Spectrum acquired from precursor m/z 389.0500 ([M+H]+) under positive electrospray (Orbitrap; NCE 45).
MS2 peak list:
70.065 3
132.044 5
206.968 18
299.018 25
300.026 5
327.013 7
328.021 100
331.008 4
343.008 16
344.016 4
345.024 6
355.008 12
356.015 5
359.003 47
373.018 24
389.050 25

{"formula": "C18H17BrN2O3", "smiles": "COc1cc(Nc2ccnc3ccc(Br)cc23)cc(OC)c1OC", "name": "SGC-GAK-1"}
